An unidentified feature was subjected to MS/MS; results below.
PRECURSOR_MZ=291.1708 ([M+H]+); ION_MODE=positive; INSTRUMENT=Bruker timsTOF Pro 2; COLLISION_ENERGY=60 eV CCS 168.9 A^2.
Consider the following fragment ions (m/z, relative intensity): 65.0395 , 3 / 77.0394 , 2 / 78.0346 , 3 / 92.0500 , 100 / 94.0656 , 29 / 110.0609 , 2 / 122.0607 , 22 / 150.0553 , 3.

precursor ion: C16H23N2O3+
formula: C16H22N2O3
rdbe: 7
groups: amide, pyridine, pyrrolidine
smiles: Cc1cccn(CC(=O)N2CCC3(CCCOC3)C2)c1=O
